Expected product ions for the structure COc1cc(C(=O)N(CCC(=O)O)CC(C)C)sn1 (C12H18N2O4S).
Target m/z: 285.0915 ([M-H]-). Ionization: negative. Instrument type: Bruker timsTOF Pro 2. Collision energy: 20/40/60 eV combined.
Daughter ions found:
Major [>30%]	81.976 114.002 213.070
Moderate [5-30%]	98.979 285.092
Collision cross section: 167.1
